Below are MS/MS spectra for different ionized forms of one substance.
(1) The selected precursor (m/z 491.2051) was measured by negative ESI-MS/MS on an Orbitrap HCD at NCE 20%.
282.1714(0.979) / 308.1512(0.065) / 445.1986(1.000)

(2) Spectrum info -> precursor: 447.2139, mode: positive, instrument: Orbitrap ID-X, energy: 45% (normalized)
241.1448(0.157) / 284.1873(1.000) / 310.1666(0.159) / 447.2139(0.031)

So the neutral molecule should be 446.2069 from 491.2051 as [M+HCOO]-, 446.2066 from 447.2139 as [M+H]+.
FORMULA: C24H26N6O3
FRAGMENTS: from the [M+H]+ precursor, 310.1666 C17H20N5O+; 284.1873 C16H22N5+; 241.1448 C14H17N4+
SMILES: Cc1ccc(Nc2nc(C)cc(N3CCN(C(=O)Nc4ccc5c(c4)OCO5)CC3)n2)cc1
NAME: N-(2H-1,3-BENZODIOXOL-5-YL)-4-{6-METHYL-2-[(4-METHYLPHENYL)AMINO]PYRIMIDIN-4-YL}PIPERAZINE-1-CARBOXAMIDE
